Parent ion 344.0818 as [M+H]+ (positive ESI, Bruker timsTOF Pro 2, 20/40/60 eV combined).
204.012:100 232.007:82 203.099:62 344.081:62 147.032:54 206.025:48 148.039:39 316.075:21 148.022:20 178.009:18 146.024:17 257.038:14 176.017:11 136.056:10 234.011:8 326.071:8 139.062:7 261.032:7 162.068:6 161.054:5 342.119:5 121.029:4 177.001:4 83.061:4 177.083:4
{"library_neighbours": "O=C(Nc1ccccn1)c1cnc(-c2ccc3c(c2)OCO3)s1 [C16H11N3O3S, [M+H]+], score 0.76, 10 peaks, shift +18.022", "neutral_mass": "343.0739", "candidate_formulas": "C15H13N5O3S (+1.8 ppm), C13H15F2N5S2 (+2.4 ppm), C16H6FN9 (+4.4 ppm), C10H16F6NO3P (-7.8 ppm), C12H9N9O4 (-9.4 ppm); 94 CHNOPSFCl formulas within 10 ppm", "formula": "C15H13N5O3S", "precursor_ion": "C15H14N5O3S+", "fragments": "326.071 C15H12N5O2S+, 232.007 C11H6NO3S+, 204.012 C10H6NO2S+, 176.017 C9H6NOS+, 148.022 C8H6NS+, 139.062 C5H7N4O+, 121.029 C7H5O2+", "groups": "amide, benzene ring, thiazole", "smiles": "Cc1c(NC(=O)c2cnc(-c3ccc4c(c3)OCO4)s2)nnn1C", "name": "2-(1,3-dioxaindan-5-yl)-N-(1,5-dimethyl-1H-1,2,3-triazol-4-yl)-1,3-thiazole-5-carboxamide"}
